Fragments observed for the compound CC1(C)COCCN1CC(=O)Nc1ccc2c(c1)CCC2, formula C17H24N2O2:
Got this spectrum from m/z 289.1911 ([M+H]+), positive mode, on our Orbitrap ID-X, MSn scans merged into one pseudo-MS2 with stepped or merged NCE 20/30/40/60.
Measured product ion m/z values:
High (30-100%): 128.1068 [C7H14NO+] / 146.0963 [C10H12N+] / 289.1914 [C17H25N2O2+]
Mid (5-30%): 55.0541 [C4H7+] / 56.0494 [C3H6N+] / 58.0650 [C3H8N+] / 72.0442 [C3H6NO+] / 86.0598 [C4H8NO+] / 91.0541 [C7H7+] / 115.0541 [C9H7+] / 217.1337 [C13H17N2O+]
Low (0-5%): 43.0178 [C2H3O+] / 44.0494 [C2H6N+] / 45.0334 [C2H5O+] / 84.0805 [C5H10N+] / 117.0697 [C9H9+] / 118.0650 [C8H8N+] / 118.0775 [C9H10+] / 134.0963 [C9H12N+] / 160.1120
